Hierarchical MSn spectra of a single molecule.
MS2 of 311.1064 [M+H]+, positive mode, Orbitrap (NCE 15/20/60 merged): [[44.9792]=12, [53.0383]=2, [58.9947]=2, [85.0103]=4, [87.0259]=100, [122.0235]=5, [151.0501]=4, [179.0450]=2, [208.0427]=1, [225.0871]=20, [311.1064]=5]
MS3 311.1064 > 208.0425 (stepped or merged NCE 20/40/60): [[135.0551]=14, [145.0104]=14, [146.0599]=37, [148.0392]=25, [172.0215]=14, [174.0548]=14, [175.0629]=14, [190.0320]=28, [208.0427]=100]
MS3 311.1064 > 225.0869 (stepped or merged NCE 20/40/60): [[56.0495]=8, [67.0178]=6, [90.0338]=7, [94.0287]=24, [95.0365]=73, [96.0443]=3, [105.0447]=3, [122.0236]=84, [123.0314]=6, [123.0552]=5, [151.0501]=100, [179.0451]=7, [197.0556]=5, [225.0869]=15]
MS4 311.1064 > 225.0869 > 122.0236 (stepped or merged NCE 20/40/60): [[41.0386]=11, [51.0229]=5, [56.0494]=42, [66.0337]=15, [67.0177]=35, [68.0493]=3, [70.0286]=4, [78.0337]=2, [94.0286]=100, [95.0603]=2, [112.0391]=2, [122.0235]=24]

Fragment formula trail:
C14H19N2O4S+ -(C4H9NO2)-> C10H10NO2S+
C14H19N2O4S+ -(C4H6S)-> C10H13N2O4+ -(C4H9NO2)-> C6H4NO2+
Formula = C14H18N2O4S
Smiles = CCOC(=O)CNC(=O)c1ccnc(OC2CCSC2)c1
